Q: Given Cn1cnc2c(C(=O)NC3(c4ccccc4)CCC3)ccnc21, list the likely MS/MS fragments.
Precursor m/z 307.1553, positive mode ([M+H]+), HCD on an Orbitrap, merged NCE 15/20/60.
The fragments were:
Ion m/z      Relative (%) label
--------------------------------------
91.0538      47           C7H7+
103.0538     29           C8H7+
116.0617     6            C9H8+
129.0695     6            C10H9+
131.0854     68           C10H11+
150.0658     30
177.0771     100          C8H9N4O+
